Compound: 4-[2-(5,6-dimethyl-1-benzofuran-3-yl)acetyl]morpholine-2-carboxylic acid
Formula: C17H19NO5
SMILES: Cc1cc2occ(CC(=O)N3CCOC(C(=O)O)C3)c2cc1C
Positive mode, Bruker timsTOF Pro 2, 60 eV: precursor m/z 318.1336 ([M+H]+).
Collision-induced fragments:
[159.0808,100%] C11H11O+
[116.0624,54%] C9H8+
[91.0542,49%]
[115.0542,31%] C9H7+
[86.0597,26%] C4H8NO+
[131.0860,20%] C10H11+
[129.0701,16%] C10H9+
[128.0623,6%] C10H8+
CCS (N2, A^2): 174.3
